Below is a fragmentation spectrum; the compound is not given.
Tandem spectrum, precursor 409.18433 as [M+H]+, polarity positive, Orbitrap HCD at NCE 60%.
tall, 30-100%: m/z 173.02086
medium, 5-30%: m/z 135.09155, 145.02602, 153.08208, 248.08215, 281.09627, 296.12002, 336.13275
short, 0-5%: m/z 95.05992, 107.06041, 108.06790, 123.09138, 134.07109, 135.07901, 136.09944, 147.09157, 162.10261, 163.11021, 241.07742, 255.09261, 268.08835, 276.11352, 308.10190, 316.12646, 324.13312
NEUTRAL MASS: 408.1773
FORMULA: C20H23F3N4O2
GROUPS: amide, benzene ring, imidazole, trifluoromethyl
SMILES: CCC(=O)NCc1nc2c(n1CC)CN(C(=O)c1ccccc1C(F)(F)F)CC2
